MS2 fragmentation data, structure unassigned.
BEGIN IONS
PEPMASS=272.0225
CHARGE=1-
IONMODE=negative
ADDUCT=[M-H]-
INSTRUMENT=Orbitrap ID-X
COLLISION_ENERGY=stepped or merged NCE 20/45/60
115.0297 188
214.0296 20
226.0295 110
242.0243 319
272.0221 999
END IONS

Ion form [M-H]-; neutral M computed as 272.0225 + 1.0073 = 273.0298.
Formula: C13H8ClN3O2, -2.7 ppm, RDBE 11 (one of 17 candidates at 5 ppm).
Fragment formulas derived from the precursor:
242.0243 C13H7ClN2O-, loss of nitric oxide (NO)
226.0295 C13H7ClN2-, loss of a nitro radical (NO2)
115.0297 C7H3N2-, loss of C6H4ClNO2
Proposed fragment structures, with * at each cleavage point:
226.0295 *c1ccc2nc(-c3ccc(Cl)cc3)[nH]c2c1
115.0297 *c1ccc2nc(*)[nH]c2c1
Result: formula C13H8ClN3O2, SMILES c1(Cl)ccc(-c2nc3ccc([N+](=O)[O-])cc3[nH]2)cc1
